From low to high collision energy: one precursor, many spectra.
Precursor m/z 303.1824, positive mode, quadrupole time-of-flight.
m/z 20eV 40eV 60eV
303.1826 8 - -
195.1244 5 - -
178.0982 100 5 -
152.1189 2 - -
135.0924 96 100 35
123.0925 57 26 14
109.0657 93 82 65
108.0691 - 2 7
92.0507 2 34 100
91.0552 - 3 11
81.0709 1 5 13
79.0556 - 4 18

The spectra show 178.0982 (C9H12N3O+) as the strongest signal at low energy, with 92.0507 (C6H6N+) taking its place at high energy.
1. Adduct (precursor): [M+H]+
2. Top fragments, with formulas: 178.0982 C9H12N3O+; 135.0924 C8H11N2+; 123.0925 C7H11N2+; 109.0657 C7H9O+; 92.0507 C6H6N+; 91.0552 C7H7+; 81.0709 C6H9+; 79.0556 C6H7+
3. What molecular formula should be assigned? C16H22N4O2
4. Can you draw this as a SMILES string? Cc1ccc(C(C)NC(=O)NCc2cccnc2N(C)C)o1
5. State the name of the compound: 1-{[2-(dimethylamino)pyridin-3-yl]methyl}-3-[1-(5-methylfuran-2-yl)ethyl]urea
